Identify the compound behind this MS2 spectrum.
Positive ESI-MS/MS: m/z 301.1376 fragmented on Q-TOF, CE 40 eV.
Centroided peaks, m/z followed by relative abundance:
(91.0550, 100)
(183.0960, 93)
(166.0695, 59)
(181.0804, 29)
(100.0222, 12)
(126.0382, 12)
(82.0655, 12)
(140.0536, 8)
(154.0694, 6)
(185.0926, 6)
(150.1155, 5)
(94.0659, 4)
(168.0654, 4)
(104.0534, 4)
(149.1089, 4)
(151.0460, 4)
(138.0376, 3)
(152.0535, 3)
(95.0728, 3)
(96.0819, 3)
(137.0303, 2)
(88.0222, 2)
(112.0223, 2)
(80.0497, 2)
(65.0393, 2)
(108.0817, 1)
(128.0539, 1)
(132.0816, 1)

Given [M+H]+, one obtains M = 301.1376 - 1.0073 = 300.1303 Da.
Taking C17H20N2OS from the 38 candidates at 10 ppm (+2.3 ppm error, RDBE 9).
Which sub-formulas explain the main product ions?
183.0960 C9H15N2S+, loss of C8H6O
181.0804 C9H13N2S+, loss of C8H8O
166.0695 C9H12NS+, loss of C8H9NO
100.0222 C4H6NS+, loss of C13H15NO
91.0550 C7H7+, loss of C10H14N2OS; benzyl/tropylium
Bond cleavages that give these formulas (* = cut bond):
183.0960 *N1CCC(c2nc(C)cs2)CC1
181.0804 *N1CCC(c2nc(C)cs2)CC1
166.0695 *CCC(CC*)c1nc(C)cs1
100.0222 *c1nc(C)cs1
Solution: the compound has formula C17H20N2OS and SMILES Cc1csc(C2CCN(C(=O)Cc3ccccc3)CC2)n1.
